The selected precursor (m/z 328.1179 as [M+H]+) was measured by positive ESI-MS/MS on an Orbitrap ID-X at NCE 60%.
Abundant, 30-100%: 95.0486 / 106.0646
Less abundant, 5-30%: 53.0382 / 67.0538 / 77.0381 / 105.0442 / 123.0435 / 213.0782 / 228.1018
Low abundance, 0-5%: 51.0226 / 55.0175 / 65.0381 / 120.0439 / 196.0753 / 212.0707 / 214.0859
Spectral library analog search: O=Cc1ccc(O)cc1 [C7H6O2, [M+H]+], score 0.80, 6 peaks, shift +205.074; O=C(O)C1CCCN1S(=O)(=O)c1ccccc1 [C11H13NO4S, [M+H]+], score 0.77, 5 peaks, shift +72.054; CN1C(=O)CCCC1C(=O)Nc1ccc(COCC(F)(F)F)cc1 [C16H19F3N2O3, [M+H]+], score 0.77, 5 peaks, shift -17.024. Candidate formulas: C18H17NO5 (-0.2 ppm), C14H13F4N5 (-0.3 ppm), C11H17N7O3S (-2.2 ppm), C12H23Cl2N3O3 (-3.1 ppm); 25 CHNOPSFCl formulas within 5 ppm. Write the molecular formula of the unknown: C18H17NO5. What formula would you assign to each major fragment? 106.0646 C7H8N+; 95.0486 C6H7O+; 77.0381 C6H5+. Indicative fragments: 77.0381 = phenyl. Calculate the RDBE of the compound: 11. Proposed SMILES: COc1ccccc1Oc1ccc(N2CC(C(=O)O)CC2=O)cc1. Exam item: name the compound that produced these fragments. 1-[4-(2-methoxyphenoxy)phenyl]-5-oxopyrrolidine-3-carboxylic acid.
